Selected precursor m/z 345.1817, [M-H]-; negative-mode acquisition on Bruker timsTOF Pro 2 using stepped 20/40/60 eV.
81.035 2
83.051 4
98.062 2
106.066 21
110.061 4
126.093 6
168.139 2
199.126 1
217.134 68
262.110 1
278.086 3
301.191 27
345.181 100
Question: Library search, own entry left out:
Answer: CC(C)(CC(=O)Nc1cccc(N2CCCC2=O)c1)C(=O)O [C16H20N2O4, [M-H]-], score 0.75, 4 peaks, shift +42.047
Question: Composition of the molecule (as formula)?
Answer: C19H26N2O4
Question: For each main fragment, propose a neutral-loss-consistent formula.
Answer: 301.191 C18H25N2O2-, 217.134 C13H17N2O-, 126.093 C7H12NO-, 110.061 C6H8NO-, 106.066 C7H8N-, 83.051 C5H7O-
Question: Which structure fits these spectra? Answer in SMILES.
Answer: CCC(C)C(=O)N1CCCC(C(=O)Nc2cc(C(=O)O)ccc2C)C1
